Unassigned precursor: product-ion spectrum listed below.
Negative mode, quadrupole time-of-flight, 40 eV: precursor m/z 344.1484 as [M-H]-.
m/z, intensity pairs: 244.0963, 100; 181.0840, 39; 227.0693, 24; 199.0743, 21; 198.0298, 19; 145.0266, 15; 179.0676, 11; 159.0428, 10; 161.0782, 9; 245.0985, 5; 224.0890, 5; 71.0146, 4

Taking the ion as [M-H]-, the neutral mass is 344.1484 + 1.0073 = 345.1557 Da.
Mass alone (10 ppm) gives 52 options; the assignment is C17H22F3NO3, error +1.4 ppm, RDBE 6.
Peak-by-peak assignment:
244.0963 C12H13F3NO-, loss of C5H8O2
227.0693 C12H10F3O-, loss of C5H11NO2
224.0890 C12H12F2NO-, loss of C5H9FO2
199.0743 C11H10F3-, loss of C6H11NO3
198.0298 C10H5F3O-, loss of C7H16NO2
179.0676 C11H9F2-, loss of C6H12FNO3
159.0428 C8H6F3-, loss of C9H15NO3
145.0266 C7H4F3-, loss of C10H17NO3
71.0146 C3H3O2-, loss of C14H18F3NO
Taken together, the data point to CCC(Cc1ccc(C(F)(F)F)cc1)C(=O)NCC1(O)CCOC1 (C17H22F3NO3).
